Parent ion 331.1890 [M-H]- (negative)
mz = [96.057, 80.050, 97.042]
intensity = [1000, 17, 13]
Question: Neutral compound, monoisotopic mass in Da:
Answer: 332.1961
Question: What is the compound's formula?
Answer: C16H24N6O2
Question: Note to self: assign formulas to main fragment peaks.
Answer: 96.057 C4H6N3-
Question: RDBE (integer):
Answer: 8
Question: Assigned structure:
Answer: Cc1cc(NC(=O)CN2CCCC(Cn3nc(C)nc3C)C2)on1
Question: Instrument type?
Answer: Bruker timsTOF Pro 2
Question: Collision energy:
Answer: 60 eV
Question: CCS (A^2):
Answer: 187.7
